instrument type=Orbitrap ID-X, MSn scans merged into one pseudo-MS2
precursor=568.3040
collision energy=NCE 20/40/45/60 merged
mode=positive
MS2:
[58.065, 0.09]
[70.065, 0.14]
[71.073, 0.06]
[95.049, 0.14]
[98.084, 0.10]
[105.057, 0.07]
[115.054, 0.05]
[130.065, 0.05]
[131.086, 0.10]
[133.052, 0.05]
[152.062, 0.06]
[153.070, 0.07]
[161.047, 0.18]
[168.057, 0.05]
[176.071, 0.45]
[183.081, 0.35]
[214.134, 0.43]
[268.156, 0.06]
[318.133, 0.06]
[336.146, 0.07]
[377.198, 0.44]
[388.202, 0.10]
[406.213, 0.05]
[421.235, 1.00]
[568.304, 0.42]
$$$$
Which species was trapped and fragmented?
[M+H]+
Formula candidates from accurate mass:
C32H42F5NS (+1.6 ppm), C32H37N7O3 (+1.6 ppm), C20H46FN5O10S (+3.1 ppm), C19H45ClF2N9O4P (-3.8 ppm); 138 CHNOPSFCl formulas within 5 ppm
Molecular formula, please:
C32H37N7O3
Which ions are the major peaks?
421.235 C23H29N6O2+; 161.047 C9H7NO2+; 95.049 C6H7O+
Class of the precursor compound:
Piperazines
Which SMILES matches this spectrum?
Cc1cccc(C)c1NC(=O)N(c1cc(Nc2ccc(N3CCN(C)CC3)cc2)ncn1)c1ccc(OC)cc1OC
What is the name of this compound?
HG-9-91-01
